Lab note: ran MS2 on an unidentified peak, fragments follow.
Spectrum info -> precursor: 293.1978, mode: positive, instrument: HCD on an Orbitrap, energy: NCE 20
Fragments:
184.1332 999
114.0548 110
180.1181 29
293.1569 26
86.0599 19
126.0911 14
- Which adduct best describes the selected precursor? [M+H]+
- From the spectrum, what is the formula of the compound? C15H24N4O2
- Structure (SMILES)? CC(Cn1cc(C2CC2)nn1)NC(=O)C1(C)CCCOC1
